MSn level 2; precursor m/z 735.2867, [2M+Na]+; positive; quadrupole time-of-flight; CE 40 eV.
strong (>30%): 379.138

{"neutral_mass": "356.1485", "formula": "C18H20N4O4", "precursor_ion": "C36H40N8NaO8+"}
